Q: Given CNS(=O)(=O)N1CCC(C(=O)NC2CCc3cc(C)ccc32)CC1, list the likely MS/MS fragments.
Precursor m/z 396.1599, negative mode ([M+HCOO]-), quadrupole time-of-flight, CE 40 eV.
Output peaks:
257.166 100
127.088 28
129.071 7
129.068 3
